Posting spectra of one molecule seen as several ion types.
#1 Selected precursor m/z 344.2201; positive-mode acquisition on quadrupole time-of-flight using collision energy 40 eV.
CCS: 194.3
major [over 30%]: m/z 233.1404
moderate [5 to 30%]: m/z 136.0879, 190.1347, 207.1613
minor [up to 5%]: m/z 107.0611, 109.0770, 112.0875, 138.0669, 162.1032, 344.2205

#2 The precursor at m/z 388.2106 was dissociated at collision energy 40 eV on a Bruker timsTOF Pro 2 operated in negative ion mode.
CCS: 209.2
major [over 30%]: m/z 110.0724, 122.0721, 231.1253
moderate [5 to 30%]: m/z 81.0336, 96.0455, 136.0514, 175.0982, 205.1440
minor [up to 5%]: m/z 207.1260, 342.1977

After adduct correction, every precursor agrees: 343.2128 from 344.2201 as [M+H]+; 343.2124 from 388.2106 as [M+HCOO]-.
1. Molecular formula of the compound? C17H25N7O
2. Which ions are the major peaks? from the [M+H]+ precursor, 233.1404 C12H17N4O+; 207.1613 C11H19N4+; 190.1347 C11H16N3+; 162.1032 C9H12N3+; 136.0879 C7H10N3+
3. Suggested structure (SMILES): c1c(NC(=O)NC2CCN(c3cc(C)nc(C)n3)CC2)cnn1CC
